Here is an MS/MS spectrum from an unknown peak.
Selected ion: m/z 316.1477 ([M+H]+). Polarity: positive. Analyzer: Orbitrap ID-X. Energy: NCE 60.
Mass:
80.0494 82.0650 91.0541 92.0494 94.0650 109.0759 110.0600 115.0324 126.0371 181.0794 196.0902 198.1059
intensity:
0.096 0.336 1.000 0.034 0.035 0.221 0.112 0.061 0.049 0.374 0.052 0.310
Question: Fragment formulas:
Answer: 198.1059 C9H16N3S+; 196.0902 C9H14N3S+; 181.0794 C9H13N2S+; 115.0324 C4H7N2S+; 110.0600 C6H8NO+; 91.0541 C7H7+; 82.0650 C5H8N+; 80.0494 C5H6N+
Question: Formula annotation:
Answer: C17H21N3OS
Question: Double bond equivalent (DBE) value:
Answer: 9
Question: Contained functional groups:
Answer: amide; benzene ring; piperidine
Question: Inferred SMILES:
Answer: CCc1nnc(C2CCN(C(=O)Cc3ccccc3)CC2)s1
